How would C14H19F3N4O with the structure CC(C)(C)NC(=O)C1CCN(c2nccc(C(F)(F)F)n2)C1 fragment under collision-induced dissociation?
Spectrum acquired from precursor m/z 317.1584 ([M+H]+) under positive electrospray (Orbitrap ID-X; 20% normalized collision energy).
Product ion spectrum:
INTENSE:
261.0956, 317.1580
MODERATE:
57.0697, 244.0692
